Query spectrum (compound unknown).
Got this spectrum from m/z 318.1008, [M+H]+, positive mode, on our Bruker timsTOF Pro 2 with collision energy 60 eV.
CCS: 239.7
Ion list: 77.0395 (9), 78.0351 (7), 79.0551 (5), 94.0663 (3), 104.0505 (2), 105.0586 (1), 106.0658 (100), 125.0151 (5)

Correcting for [M+H]+, the parent compound comes out at 318.1008 - 1.0073 = 317.0935 Da.
10 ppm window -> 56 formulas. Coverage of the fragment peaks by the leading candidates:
C16H16ClN3O2 +1.3 ppm, 100%
C11H17Cl2N7 +4.0 ppm, 100%
C12H9F2N9 -4.3 ppm, 100%
C22H11N3 -5.6 ppm, 100%
Fragment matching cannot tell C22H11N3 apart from C16H16ClN3O2; the correct formula is C16H16ClN3O2 (+1.3 ppm, RDBE 10).
Sub-formulas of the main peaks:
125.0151 C7H6Cl+, loss of C9H11N3O2; chlorobenzyl
106.0658 C7H8N+, loss of C9H9ClN2O2
79.0551 C6H7+, loss of C10H10ClN3O2
78.0351 C5H4N+, loss of C11H13ClN2O2
77.0395 C6H5+, loss of C10H12ClN3O2; phenyl
Our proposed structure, O=C(NCCc1ccncc1)NC1COc2cccc(Cl)c21, matches the formula C16H16ClN3O2.
